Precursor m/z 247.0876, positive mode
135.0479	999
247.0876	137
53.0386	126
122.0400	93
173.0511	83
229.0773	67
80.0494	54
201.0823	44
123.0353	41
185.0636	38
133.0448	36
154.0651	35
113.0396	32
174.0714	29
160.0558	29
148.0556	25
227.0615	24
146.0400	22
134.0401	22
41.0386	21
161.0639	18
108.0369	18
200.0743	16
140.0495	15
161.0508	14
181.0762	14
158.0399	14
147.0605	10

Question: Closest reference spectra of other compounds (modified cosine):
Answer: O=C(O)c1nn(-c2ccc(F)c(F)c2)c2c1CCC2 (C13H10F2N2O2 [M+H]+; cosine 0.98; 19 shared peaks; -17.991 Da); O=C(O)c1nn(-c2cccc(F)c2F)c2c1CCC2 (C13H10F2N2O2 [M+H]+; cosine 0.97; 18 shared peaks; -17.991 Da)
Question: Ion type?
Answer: [M+H]+
Question: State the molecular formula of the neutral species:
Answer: C13H11FN2O2
Question: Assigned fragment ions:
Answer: 229.0773 C13H10FN2O+; 201.0823 C12H10FN2+; 185.0636 C12H8FN+; 173.0511 C10H6FN2+
Question: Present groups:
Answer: carboxylic acid, benzene ring, pyrazole, aryl fluoride
Question: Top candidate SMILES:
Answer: O=C(O)c1nn(-c2ccccc2F)c2c1CCC2
Question: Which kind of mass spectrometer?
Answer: Orbitrap ID-X
Question: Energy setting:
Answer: 60% (normalized)
